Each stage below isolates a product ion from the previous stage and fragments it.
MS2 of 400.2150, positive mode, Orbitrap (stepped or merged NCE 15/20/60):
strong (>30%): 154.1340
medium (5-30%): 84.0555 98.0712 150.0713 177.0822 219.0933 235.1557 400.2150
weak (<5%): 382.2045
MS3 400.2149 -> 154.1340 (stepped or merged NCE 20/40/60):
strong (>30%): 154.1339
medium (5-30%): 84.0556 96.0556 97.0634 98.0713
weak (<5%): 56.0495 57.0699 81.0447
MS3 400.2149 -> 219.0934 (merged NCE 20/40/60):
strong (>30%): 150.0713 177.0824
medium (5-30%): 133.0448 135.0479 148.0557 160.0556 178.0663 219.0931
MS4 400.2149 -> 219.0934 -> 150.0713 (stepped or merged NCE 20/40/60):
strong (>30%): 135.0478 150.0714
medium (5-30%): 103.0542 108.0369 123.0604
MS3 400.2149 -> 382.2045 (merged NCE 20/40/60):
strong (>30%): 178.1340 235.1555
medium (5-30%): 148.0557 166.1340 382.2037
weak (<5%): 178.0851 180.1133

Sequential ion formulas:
C21H27FN5O2+ -(C13H11FN2O2)-> C8H16N3+
C21H27FN5O2+ -(C9H15N3O)-> C12H12FN2O+ -(C3H3NO)-> C9H9FN+
C21H27FN5O2+ -(H2O)-> C21H25FN5O+
Precursor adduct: [M+H]+. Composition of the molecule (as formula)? C21H26FN5O2. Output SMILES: CC(=O)NC(Cc1c[nH]c2cc(F)ccc12)C(=O)Nc1cc(CC(C)(C)C)[nH]n1.
